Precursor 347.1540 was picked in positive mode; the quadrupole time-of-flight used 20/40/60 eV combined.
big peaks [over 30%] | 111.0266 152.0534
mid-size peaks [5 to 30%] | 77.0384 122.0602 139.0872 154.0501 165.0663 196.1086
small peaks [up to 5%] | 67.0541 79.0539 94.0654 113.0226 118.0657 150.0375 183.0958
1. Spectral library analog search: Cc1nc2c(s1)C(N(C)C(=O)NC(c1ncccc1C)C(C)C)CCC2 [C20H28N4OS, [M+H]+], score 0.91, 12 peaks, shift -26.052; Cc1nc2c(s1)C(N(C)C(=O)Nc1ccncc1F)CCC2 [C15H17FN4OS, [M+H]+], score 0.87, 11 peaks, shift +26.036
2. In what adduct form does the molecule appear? [M+H]+
3. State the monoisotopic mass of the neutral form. 346.1463
4. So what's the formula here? C17H22N4O2S
5. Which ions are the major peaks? 165.0663 C8H9N2O2+; 152.0534 C8H10NS+; 139.0872 C7H11N2O+; 122.0602 C7H8NO+; 111.0266 C6H7S+
6. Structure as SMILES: COc1cccc(CNC(=O)N(C)C2CCCc3nc(C)sc32)n1
